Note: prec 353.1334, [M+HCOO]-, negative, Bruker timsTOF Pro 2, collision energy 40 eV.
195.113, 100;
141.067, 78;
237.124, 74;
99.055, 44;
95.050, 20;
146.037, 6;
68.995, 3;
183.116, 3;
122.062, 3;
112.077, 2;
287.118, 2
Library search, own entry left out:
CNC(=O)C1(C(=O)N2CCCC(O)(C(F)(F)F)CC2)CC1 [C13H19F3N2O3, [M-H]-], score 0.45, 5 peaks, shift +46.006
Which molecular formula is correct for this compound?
C13H19F3N2O3
Interpreted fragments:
237.124 C12H17N2O3-; 195.113 C10H15N2O2-; 141.067 C6H9N2O2-; 99.055 C4H7N2O-; 95.050 C6H7O-; 68.995 CF3-
Best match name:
1-{3-[4-hydroxy-4-(trifluoromethyl)azepane-1-carbonyl]azetidin-1-yl}ethan-1-one
Canonical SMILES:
CC(=O)N1CC(C(=O)N2CCCC(O)(C(F)(F)F)CC2)C1
